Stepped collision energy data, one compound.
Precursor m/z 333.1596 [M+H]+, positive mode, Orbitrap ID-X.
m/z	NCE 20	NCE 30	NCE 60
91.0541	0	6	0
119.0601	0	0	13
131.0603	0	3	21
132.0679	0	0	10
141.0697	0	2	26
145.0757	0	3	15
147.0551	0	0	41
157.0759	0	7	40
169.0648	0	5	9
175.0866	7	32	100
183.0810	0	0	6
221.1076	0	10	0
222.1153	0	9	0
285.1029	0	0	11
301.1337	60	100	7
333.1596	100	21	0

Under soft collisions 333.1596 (C21H21N2O2+) leads; under hard collisions 175.0866 (C10H11N2O+) leads.
Fragments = 301.1337 C20H17N2O+; 285.1029 C19H13N2O+; 175.0866 C10H11N2O+; 157.0759 C10H9N2+; 147.0551 C8H7N2O+; 145.0757 C9H9N2+; 141.0697 C11H9+; 132.0679 C8H8N2+
Formula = C21H20N2O2
Smiles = COCc1nc2ccccc2n1CCOc1cccc2ccccc12
